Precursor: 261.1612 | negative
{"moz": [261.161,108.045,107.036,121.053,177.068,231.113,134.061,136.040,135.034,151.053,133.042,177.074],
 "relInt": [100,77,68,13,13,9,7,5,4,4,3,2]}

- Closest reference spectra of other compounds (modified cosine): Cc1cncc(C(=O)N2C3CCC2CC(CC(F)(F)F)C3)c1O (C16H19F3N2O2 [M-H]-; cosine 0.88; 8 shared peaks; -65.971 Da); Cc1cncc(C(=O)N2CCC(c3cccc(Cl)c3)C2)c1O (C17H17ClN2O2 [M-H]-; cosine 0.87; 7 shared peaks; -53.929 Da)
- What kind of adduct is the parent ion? [M-H]-
- Top-ranked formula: C15H22N2O2
- Proposed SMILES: CCC1CCCCCN1C(=O)c1cncc(C)c1O
- Instrument: Bruker timsTOF Pro 2
- Collision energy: 40 eV
- CCS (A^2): 173.6
